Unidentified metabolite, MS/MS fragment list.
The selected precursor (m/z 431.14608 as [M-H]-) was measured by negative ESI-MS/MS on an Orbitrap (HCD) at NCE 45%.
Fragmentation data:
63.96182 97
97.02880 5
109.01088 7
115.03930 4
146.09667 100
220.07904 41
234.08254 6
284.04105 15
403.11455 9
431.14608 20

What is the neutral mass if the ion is [M-H]-? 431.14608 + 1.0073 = 432.1534 Da.
A 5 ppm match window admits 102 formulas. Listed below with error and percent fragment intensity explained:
C16H29N6O2PS2 +0.6 ppm, 90%
C19H26F2N2O5S +0.7 ppm, 92%
C14H24N8O6S -1.4 ppm, 95%
C22H28N2O3S2 -1.8 ppm, 100%
The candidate C22H28N2O3S2 wins on explained fragment intensity; error -1.8 ppm, RDBE 10.
How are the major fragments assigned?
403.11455 C20H23N2O3S2-, loss of ethylene (C2H4)
284.04105 C12H14NO3S2-, loss of C10H13N
220.07904 C12H14NOS-, loss of C10H13NO2S
146.09667 C10H12N-, loss of C12H15NO3S2
63.96182 O2S-, loss of C22H27N2OS
Annotation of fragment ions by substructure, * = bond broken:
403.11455 *c1ccc(C(C)NS(=O)(=O)c2cc3c(s2)CCN(C(=O)C2CCC2)C3)cc1
284.04105 *S(=O)(=O)c1cc2c(s1)CCN(C(=O)C1CCC1)C2
220.07904 *c1cc2c(s1)CCN(C(=O)C1CCC1)C2
146.09667 *NC(C)c1ccc(CC)cc1
Structure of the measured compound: 5-CYCLOBUTANECARBONYL-N-[1-(4-ETHYLPHENYL)ETHYL]-4H,5H,6H,7H-THIENO[3,2-C]PYRIDINE-2-SULFONAMIDE, C22H28N2O3S2, CCc1ccc(C(C)NS(=O)(=O)c2cc3c(s2)CCN(C(=O)C2CCC2)C3)cc1.
